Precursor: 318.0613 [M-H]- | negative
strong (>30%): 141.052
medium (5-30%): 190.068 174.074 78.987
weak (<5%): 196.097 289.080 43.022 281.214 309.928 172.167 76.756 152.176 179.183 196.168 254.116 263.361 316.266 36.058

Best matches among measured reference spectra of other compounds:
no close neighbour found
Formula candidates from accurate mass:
C9H14N5O6P (+1.3 ppm), C13H15F2NO4S (-1.3 ppm), C8H19ClN3O6P (-4.5 ppm), C14H14ClN5S (+8.6 ppm), C10H15Cl2N7O (-9.2 ppm); 70 CHNOPSFCl formulas within 10 ppm
From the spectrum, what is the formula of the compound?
C13H15F2NO4S
Peak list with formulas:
141.052 C8H7F2-, 78.987 CH3O2S-
Structure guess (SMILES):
Cc1cc(F)c(CC(=O)NC2CS(=O)(=O)CC2O)cc1F
Instrument:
Bruker timsTOF Pro 2
Collision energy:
40 eV
CCS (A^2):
180.2
